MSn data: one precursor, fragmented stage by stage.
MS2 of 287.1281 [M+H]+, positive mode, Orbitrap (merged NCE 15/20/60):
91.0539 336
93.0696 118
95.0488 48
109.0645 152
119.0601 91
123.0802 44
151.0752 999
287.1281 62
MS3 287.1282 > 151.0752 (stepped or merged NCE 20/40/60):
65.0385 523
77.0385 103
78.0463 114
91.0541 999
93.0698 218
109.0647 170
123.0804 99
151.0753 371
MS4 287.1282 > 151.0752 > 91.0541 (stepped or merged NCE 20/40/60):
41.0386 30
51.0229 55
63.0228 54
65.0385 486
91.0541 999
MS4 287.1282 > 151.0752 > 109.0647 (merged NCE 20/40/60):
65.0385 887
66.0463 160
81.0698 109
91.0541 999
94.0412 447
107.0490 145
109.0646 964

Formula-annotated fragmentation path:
C17H19O4+ -(C8H8O2)-> C9H11O2+ -(C2H4O2)-> C7H7+
C17H19O4+ -(C8H8O2)-> C9H11O2+ -(C2H2O)-> C7H9O+
1. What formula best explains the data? C17H18O4
2. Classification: Phenylpropanoids and polyketides / Linear 1,3-diarylpropanoids
3. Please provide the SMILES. COc1cccc(OC)c1CCC(=O)c1ccc(O)cc1
4. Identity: Cochinchinenin A
